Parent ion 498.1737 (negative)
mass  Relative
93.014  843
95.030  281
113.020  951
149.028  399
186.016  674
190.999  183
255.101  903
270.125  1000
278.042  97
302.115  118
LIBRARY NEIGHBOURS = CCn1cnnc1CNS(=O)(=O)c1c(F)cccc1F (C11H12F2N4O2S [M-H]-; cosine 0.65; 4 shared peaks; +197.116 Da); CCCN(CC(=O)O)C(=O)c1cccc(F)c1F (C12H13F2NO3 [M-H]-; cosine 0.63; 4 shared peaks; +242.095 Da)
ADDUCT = [M-H]-
CANDIDATE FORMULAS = C25H30ClN5O2S (+0.2 ppm), C27H27F2NO6 (+0.7 ppm), C15H30F4N5O7P (-1.8 ppm), C28H23F2N5O2 (-2.0 ppm); 156 CHNOPSFCl formulas within 5 ppm
FORMULA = C27H27F2NO6
RDBE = 14
CLASS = Organic acids and derivatives > Carboxylic acids and derivatives > Amino acids, peptides, and analogues
SMILES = CCOCc1cc(OC)c(-c2ccc(CC(NC(=O)c3c(F)cccc3F)C(=O)O)cc2)c(OC)c1
NAME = Firategrast
INSTRUMENT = Orbitrap ID-X
COLLISION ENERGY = NCE 60
